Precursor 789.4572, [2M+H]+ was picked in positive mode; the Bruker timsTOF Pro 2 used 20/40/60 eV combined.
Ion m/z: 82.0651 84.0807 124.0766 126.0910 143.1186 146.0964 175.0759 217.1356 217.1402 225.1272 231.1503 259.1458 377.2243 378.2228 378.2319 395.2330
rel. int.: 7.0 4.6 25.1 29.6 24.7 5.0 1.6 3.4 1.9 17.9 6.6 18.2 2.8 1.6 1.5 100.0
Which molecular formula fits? C24H30N2O3. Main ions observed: 395.2330 C24H31N2O3+, 126.0910 C7H12NO+, 124.0766 C7H10NO+. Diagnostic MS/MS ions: 84.0807 = tetrahydropyridinium (piperidine type). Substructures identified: amide; benzene ring; piperidine. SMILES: CC(=O)N1CCC(NC(=O)C(Oc2cccc(C(C)C)c2)c2ccccc2)CC1. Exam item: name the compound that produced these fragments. N-(1-acetylpiperidin-4-yl)-2-phenyl-2-[3-(propan-2-yl)phenoxy]acetamide.
